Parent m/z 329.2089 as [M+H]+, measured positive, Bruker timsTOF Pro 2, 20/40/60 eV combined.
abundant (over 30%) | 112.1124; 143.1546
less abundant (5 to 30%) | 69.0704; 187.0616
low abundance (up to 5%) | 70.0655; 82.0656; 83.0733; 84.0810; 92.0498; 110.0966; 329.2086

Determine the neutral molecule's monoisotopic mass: 328.2012
Ion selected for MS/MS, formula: C17H25N6O+
Peak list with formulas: 187.0616 C9H7N4O+, 143.1546 C8H19N2+, 112.1124 C7H14N+, 84.0810 C5H10N+, 69.0704 C5H9+
Give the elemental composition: C17H24N6O
Unsaturation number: 9
Substructure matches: tertiary amine, urea, benzene ring, piperidine
Report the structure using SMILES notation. CC1CN(C)CCC1N(C)C(=O)Nc1cnn(-c2ccccc2)n1
